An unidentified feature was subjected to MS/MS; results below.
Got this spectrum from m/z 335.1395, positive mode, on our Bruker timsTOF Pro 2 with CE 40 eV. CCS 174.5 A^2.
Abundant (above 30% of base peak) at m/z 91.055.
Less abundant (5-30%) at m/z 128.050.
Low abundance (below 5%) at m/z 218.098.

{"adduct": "[M+Na]+", "formula": "C15H24N2O3S", "groups": "methoxy, sulfonamide, benzene ring, piperidine", "smiles": "COc1ccccc1CCNS(=O)(=O)N1CCCC(C)C1", "name": "N-[2-(2-methoxyphenyl)ethyl]-3-methylpiperidine-1-sulfonamide"}
